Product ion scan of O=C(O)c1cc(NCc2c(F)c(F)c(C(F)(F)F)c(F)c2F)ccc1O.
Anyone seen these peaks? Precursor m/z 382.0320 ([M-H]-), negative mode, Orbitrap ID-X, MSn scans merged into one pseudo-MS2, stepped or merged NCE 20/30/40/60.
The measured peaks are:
78.0347 (I=5.9) = C5H4N-
106.0296 (I=12.5) = C6H4NO-
107.0375 (I=23.3) = C6H5NO-
120.0453 (I=13.4) = C7H6NO-
140.9956 (I=20.8)
150.0192 (I=18.8) = C7H4NO3-
151.0272 (I=38.5) = C7H5NO3-
164.0351 (I=9.7) = C8H6NO3-
190.9921 (I=24.2)
229.0085 (I=12.5)
231.0042 (I=100.0) = C8H2F7-
382.0306 (I=34.7) = C15H7F7NO3-
